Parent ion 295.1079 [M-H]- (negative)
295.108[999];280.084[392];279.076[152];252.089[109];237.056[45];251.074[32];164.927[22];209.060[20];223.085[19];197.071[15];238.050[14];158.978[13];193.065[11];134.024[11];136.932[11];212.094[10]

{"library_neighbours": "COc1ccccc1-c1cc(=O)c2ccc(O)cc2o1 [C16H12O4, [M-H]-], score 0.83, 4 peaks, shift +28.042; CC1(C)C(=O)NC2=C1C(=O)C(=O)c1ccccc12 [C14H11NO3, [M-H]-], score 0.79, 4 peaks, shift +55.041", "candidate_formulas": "C9H20N4O5S (-0.9 ppm), C12H25ClN2S2 (+1.4 ppm), C17H16N2O3 (-3.1 ppm), C8H18FN6O3P (-3.5 ppm); 18 CHNOPSFCl formulas within 5 ppm", "formula": "C17H16N2O3", "class": "Organoheterocyclic compounds > Azoles > Pyrazoles", "groups": "phenol; methoxy; benzene ring; pyrazole", "smiles": "COc1ccc(-c2c(-c3ccc(O)cc3O)n[nH]c2C)cc1", "instrument": "Orbitrap ID-X", "collision_energy": "stepped or merged NCE 20/45/60"}
